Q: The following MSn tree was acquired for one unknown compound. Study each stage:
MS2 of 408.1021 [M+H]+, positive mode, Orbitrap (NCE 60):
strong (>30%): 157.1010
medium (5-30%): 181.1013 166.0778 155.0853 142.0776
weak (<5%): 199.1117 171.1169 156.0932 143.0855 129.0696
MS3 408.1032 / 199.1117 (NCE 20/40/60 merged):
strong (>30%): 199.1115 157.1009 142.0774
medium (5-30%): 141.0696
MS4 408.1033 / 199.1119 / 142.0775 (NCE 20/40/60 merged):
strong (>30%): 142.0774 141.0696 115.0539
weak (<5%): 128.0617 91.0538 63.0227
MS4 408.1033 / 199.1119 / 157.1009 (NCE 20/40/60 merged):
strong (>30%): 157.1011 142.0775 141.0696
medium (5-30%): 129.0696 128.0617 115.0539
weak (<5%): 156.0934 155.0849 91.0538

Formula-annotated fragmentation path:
C20H23ClNO4S+, minus C6H8ClNO3S gives C14H15O+, minus C3H5O gives C11H10+
C20H23ClNO4S+, minus C6H8ClNO3S gives C14H15O+, minus C2H2O gives C12H13+
formula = C20H22ClNO4S
smiles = Cc1ccc2c(c1CCC(=O)O)CCC(NS(=O)(=O)c1ccc(Cl)cc1)C2
name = terutroban
